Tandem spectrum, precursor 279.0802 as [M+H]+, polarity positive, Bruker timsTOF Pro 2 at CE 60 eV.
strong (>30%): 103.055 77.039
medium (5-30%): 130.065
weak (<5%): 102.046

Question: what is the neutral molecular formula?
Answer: C13H14N2O3S
Question: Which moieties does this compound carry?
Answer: sulfonamide; benzene ring
Question: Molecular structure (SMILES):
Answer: O=S1(=O)CCCN1Cc1coc(-c2ccccc2)n1
